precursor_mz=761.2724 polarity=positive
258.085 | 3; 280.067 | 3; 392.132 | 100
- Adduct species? [2M+Na]+
- Formula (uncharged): C16H18F3N5O2
- Structure, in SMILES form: CC(C)c1nc(C2(NC(=O)c3cncc(C(F)(F)F)n3)CCCC2)no1
- Instrument: Bruker timsTOF Pro 2
- Energy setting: 60 eV
- CCS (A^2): 273.0
